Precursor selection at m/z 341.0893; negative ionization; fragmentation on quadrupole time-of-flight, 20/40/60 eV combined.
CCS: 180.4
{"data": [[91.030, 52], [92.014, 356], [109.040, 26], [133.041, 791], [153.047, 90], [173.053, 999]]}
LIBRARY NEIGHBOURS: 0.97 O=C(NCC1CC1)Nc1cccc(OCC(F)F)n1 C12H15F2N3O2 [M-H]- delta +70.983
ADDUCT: [M-H]-
FORMULA: C14H16F2N4O2S
PRECURSOR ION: C14H15F2N4O2S-
FRAGMENTS: 173.053 C7H7F2N2O-; 133.041 C7H5N2O-; 92.014 C5H2NO-
SMILES: CC(CNC(=O)Nc1cccc(OCC(F)F)n1)c1nccs1
